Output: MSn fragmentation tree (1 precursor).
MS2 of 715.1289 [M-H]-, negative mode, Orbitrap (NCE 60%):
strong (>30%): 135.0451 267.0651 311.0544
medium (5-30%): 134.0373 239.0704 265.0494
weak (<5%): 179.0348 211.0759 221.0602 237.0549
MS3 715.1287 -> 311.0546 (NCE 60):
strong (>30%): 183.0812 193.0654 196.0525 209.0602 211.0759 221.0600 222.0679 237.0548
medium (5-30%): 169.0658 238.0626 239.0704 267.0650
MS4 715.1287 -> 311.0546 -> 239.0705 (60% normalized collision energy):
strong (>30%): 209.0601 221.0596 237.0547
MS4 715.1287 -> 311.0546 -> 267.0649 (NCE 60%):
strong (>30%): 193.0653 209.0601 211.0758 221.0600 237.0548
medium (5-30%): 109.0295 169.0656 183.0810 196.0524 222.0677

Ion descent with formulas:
C36H27O16- -(C19H16O10)-> C17H11O6- -(C2O3)-> C15H11O3-
C36H27O16- -(C19H16O10)-> C17H11O6- -(CO2)-> C16H11O4-
Best-fit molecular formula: C36H28O16. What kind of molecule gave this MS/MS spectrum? 2-arylbenzofuran flavonoids. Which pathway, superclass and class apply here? Shikimates and Phenylpropanoids / Lignans / Neolignans. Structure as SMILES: O=C(C=Cc1cc(O)c2oc(-c3ccc(O)c(O)c3)c(C(=O)OC(Cc3ccc(O)c(O)c3)C(=O)O)c2c1)OC(Cc1ccc(O)c(O)c1)C(=O)O. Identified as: Schizotenuin A.
